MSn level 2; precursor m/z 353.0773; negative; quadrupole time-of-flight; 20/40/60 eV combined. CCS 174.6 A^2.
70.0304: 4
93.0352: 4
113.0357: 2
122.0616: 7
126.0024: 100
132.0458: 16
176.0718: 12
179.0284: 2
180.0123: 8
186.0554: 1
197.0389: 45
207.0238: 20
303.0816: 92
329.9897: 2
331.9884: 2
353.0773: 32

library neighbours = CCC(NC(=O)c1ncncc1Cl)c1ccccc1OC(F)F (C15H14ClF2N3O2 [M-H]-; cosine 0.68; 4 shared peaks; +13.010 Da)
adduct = [M-H]-
candidate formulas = C21H19ClOS (+0.2 ppm), C16H16F2N2O3S (-1.1 ppm), C12H20Cl2N4O4 (-4.5 ppm), C17H23O2PS2 (-8.8 ppm), C12H22ClF3O4S (-9.5 ppm); 127 CHNOPSFCl formulas within 10 ppm
formula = C16H16F2N2O3S
fragments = 303.0816 C15H15N2O3S-, 197.0389 C8H9N2O2S-, 126.0024 C5H4NOS-
smiles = FC(F)Oc1ccccc1CNC(=O)CCNC(=O)c1ccsc1
